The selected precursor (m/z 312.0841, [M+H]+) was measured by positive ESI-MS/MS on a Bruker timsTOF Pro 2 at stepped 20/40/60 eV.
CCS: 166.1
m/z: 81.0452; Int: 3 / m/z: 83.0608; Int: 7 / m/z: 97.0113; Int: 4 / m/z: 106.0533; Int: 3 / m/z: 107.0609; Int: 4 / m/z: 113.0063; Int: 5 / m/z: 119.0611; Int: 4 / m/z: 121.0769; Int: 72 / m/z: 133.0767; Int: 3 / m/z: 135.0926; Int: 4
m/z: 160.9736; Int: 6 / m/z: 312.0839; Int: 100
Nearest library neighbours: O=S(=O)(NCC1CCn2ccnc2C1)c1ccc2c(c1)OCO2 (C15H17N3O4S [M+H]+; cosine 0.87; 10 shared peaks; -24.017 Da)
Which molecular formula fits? C13H17N3O2S2
Write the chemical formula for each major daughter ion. 160.9736 C5H5O2S2+; 135.0926 C8H11N2+; 121.0769 C7H9N2+; 119.0611 C7H7N2+; 107.0609 C6H7N2+; 97.0113 C5H5S+; 83.0608 C4H7N2+; 81.0452 C4H5N2+
Proposed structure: Cc1ccc(S(=O)(=O)NCC2CCn3ccnc3C2)s1
